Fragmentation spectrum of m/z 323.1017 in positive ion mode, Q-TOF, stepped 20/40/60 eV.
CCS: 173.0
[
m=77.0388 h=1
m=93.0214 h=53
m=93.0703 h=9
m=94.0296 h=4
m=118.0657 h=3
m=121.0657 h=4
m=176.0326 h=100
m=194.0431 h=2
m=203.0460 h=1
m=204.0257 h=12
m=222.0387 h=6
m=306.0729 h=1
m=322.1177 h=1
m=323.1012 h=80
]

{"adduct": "[M+H-H2O]+", "neutral_mass": "340.1035", "formula": "C16H15F3N2O3", "fragments": "176.0326 C7H5F3NO+; 118.0657 C8H8N+; 93.0703 C7H9+; 93.0214 C5H3NO+", "smiles": "O=C(NCc1ccccc1CO)c1cccc(OCC(F)(F)F)n1"}
